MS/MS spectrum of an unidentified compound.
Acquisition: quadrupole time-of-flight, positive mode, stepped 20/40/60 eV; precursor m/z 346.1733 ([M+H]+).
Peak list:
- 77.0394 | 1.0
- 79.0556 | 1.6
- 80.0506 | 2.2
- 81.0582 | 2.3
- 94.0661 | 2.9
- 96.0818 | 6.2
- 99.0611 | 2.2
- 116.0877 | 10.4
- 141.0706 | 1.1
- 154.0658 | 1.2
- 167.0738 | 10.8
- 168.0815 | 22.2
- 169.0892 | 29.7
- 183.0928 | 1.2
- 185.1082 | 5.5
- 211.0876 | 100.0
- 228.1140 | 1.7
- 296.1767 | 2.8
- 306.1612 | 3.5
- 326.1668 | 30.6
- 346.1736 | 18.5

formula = C19H21F2N3O
smiles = CC1(C)C(CNC(=O)NCc2cccc(-c3cccnc3)c2)C1(F)F
